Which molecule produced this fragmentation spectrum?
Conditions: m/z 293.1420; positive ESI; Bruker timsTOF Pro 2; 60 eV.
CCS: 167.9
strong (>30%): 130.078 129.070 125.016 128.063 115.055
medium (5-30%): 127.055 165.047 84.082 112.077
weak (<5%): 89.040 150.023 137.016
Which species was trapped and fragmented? [M+H]+. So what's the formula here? C16H21ClN2O. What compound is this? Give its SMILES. c1cccc(Cl)c1C1CCCN1C(=O)C1CCC(N)C1. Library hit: 3-[2-(2-chlorophenyl)pyrrolidine-1-carbonyl]cyclopentan-1-amine.
